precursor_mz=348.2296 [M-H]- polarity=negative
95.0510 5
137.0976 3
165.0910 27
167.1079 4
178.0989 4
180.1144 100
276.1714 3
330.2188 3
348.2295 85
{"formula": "C19H31N3O3", "fragments": "180.1144 C9H14N3O-, 165.0910 C10H13O2-, 95.0510 C6H7O-", "smiles": "C1COCC(c2cc(NC(=O)CC3CCOC(C(C)C)C3)n(C)n2)C1", "instrument": "Bruker timsTOF Pro 2", "collision_energy": "40 eV", "ccs": "201.9"}
